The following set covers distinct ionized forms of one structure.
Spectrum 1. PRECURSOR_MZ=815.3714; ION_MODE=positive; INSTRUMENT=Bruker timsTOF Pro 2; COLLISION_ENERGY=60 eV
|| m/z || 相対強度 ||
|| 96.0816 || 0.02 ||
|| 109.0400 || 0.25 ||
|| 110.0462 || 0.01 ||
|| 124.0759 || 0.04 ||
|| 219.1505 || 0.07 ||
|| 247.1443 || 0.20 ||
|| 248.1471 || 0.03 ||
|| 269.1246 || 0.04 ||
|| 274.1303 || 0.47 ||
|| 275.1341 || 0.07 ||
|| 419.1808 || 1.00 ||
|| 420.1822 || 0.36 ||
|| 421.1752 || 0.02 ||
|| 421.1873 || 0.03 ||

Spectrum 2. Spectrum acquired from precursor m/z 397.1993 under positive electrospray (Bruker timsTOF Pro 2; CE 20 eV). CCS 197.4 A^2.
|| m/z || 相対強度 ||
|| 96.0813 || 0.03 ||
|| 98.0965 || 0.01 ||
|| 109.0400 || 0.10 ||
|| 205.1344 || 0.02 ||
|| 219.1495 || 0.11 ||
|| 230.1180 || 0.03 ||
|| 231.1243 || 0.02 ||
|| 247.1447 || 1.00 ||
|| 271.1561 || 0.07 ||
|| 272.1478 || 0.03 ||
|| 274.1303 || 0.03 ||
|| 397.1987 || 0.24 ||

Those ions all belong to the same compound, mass 396.1911 from 815.3714 as [2M+Na]+, 396.1920 from 397.1993 as [M+H]+.
Empirical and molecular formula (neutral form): C20H24N6O3. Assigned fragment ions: from the [M+H]+ precursor, 271.1561 C15H19N4O+, 247.1447 C14H19N2O2+, 230.1180 C14H16NO2+, 219.1495 C13H19N2O+, 109.0400 C5H5N2O+. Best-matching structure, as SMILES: Cn1cc(-c2nc(C3CCCCCN3C(=O)c3noc4c3CCCC4)no2)cn1.
